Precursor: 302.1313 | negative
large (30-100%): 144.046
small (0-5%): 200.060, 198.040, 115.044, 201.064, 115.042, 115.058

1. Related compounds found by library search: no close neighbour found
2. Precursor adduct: [M-H]-
3. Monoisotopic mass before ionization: 303.1383
4. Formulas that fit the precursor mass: C16H18FN3O2 (+0.9 ppm), C8H22FN5O4S (+3.0 ppm), C14H23FNO3P (-4.6 ppm), C16H21N3OS (-6.5 ppm), C12H24ClF2NO3 (-8.9 ppm); 28 CHNOPSFCl formulas within 10 ppm
5. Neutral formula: C16H18FN3O2
6. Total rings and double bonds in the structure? 9
7. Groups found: amide; secondary amine; benzene ring; pyridine; pyrrolidine
8. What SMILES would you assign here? CNCC1CC(F)CN1C(=O)c1cc2ccccc2c(=O)[nH]1
9. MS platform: Bruker timsTOF Pro 2
10. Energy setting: 40 eV
11. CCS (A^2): 169.3
